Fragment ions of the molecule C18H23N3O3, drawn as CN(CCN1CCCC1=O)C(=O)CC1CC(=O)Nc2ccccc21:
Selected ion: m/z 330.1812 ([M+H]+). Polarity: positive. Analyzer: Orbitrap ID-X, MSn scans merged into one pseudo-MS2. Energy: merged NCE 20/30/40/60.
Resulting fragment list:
Intense, 30-100%: 112.075,125.107,143.118,146.060 | Moderate, 5-30%: 69.033,82.065,100.075,128.049,185.129,245.129,330.182 | Faint, 0-5%: 58.065,75.023,84.081,95.049,119.049
